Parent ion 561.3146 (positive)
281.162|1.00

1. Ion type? [2M+H]+
2. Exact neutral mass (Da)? 280.1535
3. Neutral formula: C13H20N4O3
4. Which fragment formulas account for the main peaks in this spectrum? 281.162 C13H21N4O3+
5. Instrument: Bruker timsTOF Pro 2
6. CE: 20 eV
7. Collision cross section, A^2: 242.3
